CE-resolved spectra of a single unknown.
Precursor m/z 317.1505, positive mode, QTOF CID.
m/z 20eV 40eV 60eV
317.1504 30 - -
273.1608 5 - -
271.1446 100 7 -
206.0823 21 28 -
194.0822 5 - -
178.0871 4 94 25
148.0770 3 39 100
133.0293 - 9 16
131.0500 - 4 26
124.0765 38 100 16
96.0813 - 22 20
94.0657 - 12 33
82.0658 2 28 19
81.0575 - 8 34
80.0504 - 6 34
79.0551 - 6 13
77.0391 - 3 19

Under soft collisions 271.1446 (C16H19N2O2+) leads; under hard collisions 148.0770 (C9H10NO+) leads.
- What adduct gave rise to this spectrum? [M+H]+
- Assigned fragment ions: 271.1446 C16H19N2O2+; 206.0823 C11H12NO3+; 178.0871 C10H12NO2+; 148.0770 C9H10NO+; 133.0293 C8H5O2+; 131.0500 C9H7O+; 124.0765 C7H10NO+; 96.0813 C6H10N+
- Write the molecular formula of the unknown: C17H20N2O4
- Annotation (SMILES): CC(C)c1cnc(CN2CCOc3ccccc3C2C(=O)O)o1
